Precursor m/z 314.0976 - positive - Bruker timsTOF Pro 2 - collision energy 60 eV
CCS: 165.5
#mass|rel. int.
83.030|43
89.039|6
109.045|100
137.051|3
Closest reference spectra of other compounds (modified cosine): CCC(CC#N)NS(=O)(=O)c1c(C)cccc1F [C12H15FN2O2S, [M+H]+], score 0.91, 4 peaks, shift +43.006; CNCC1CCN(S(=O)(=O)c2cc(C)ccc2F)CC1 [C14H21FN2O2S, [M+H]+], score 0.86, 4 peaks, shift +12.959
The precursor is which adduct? [M+H]+
How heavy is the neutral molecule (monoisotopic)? 313.0896
Which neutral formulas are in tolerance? C13H16FN3O3S (+2.2 ppm), C10H20NO8P (-7.4 ppm), C14H17FNO4P (+7.7 ppm); 52 CHNOPSFCl formulas within 10 ppm
Formula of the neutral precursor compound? C13H16FN3O3S
Structure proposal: CCc1noc(CN(C)S(=O)(=O)c2cc(C)ccc2F)n1
Q: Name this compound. N-[(3-ethyl-1,2,4-oxadiazol-5-yl)methyl]-2-fluoro-N,5-dimethylbenzene-1-sulfonamide
